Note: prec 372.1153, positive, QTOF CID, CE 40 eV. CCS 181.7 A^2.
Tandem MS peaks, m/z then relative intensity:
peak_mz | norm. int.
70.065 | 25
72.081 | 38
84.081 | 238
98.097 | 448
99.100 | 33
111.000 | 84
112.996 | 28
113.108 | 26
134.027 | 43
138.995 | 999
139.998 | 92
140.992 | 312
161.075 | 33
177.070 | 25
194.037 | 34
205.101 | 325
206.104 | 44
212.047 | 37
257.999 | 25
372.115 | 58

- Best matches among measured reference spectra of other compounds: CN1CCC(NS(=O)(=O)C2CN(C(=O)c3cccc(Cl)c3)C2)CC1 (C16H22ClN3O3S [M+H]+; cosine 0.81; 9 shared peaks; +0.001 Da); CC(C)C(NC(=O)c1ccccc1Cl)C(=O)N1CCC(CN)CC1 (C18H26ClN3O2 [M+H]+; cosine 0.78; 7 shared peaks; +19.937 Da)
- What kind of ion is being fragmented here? [M+H]+
- Composition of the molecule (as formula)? C16H22ClN3O3S
- Main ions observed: 138.995 C7H4ClO+; 98.097 C6H12N+; 84.081 C5H10N+
- Any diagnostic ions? 70.065 = pyrrolinium (proline/pyrrolidine immonium)
- SMILES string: O=C(c1cccc(Cl)c1)N1CC(S(=O)(=O)NCCN2CCCC2)C1
